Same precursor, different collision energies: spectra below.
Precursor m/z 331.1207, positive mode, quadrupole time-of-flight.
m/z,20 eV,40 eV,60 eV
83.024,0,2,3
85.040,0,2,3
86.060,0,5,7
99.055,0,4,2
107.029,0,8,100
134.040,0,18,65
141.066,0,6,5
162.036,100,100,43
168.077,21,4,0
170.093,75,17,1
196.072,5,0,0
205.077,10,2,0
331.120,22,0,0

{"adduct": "[M+H]+", "fragments": "168.077 C7H10N3O2+; 162.036 C9H5FNO+; 134.040 C8H5FN+", "formula": "C16H15FN4O3", "smiles": "Cc1nnc(C2CN(C(=O)c3cc4c(F)cccc4[nH]3)CCO2)o1"}
